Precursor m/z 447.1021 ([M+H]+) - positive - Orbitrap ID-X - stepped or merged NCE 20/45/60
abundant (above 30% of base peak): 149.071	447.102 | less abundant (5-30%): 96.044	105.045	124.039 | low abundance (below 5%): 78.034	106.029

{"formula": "C20H23BrN4O3", "fragments": "149.071 C8H9N2O+, 124.039 C6H6NO2+, 105.045 C6H5N2+", "smiles": "O=C(NCCN1CCN(C(=O)COc2ccc(Br)cc2)CC1)c1ccccn1"}
